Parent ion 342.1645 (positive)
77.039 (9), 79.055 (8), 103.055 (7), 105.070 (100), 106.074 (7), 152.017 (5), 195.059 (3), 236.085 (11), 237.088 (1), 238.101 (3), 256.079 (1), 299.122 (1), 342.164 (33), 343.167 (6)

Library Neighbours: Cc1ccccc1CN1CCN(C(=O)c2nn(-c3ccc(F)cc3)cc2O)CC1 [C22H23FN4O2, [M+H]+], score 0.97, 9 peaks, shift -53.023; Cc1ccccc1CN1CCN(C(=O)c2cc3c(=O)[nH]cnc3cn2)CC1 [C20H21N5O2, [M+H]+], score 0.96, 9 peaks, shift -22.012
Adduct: [M+H]+
Candidate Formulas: C19H23N3OS (+3.0 ppm), C9H21F2N9OS (+4.2 ppm), C10H23N5O8 (+7.5 ppm), C10H22F2N7O2P (+9.3 ppm), C13H28ClN3O3S (+9.5 ppm); 44 CHNOPSFCl formulas within 10 ppm
Formula: C19H23N3OS
Fragments: 236.085 C11H14N3OS+, 105.070 C8H9+, 77.039 C6H5+
Diagnostic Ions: 77.039 = phenyl
Rdbe: 10
Smiles: O=C(c1csc(C2CC2)n1)N1CCN(Cc2ccccc2C)CC1
Instrument: Bruker timsTOF Pro 2
Collision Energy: stepped 20/40/60 eV
Ccs: 188.2
